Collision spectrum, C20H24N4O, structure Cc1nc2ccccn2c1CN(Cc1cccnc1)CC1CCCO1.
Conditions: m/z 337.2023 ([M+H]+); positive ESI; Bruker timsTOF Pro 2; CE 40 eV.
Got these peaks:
78.0337:2[C5H4N+] 85.0654:5[C5H9O+] 92.0501:87[C6H6N+] 94.0657:12[C6H8N+] 112.0761:3[C6H10NO+] 121.0766:6[C7H9N2+] 130.0659:9[C9H8N+] 133.0769:81[C8H9N2+] 135.0922:4[C8H11N2+] 145.0769:100[C9H9N2+] 147.0902:3 161.1080:28[C10H13N2+] 174.1020:7[C10H12N3+] 183.0921:2[C12H11N2+] 205.1339:54[C12H17N2O+] 207.0916:3 224.1188:18[C14H14N3+] 244.1444:11[C14H18N3O+]
